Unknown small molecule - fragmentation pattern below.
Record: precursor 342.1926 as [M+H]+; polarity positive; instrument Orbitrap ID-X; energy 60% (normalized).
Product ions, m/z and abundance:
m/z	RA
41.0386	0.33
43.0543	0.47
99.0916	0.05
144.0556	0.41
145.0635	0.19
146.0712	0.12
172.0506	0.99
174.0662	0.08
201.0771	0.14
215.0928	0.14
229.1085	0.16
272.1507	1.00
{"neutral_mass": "341.1852", "precursor_ion": "C18H24N5O2+", "fragments": "272.1507 C14H18N5O+; 229.1085 C12H13N4O+; 201.0771 C10H9N4O+; 172.0506 C9H6N3O+; 145.0635 C8H7N3+; 144.0556 C8H6N3+; 43.0543 C3H7+; 41.0386 C3H5+", "formula": "C18H23N5O2", "rdbe": "10", "groups": "amide; pyridine; imidazole", "smiles": "CC(C)C(=O)N1CCCN(C(=O)c2ccnc(-n3ccnc3)c2)CC1"}
